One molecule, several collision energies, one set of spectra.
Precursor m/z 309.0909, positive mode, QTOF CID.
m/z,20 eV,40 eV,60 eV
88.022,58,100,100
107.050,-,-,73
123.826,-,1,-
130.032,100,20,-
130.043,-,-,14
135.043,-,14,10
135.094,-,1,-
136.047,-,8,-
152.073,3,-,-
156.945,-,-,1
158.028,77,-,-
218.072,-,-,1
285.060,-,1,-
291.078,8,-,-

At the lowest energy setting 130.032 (C5H8NOS+) is the base peak; at the highest, 88.022 (C3H6NS+) is.
What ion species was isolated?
[M+H]+
Annotate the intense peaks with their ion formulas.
158.028 C6H8NO2S+; 135.043 C8H7O2+; 130.043 C9H6O+; 130.032 C5H8NOS+; 107.050 C7H7O+; 88.022 C3H6NS+
Formula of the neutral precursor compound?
C14H16N2O4S
Which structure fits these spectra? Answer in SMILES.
CC(=O)N1CSCC1C(=O)NCc1ccc(C(=O)O)cc1
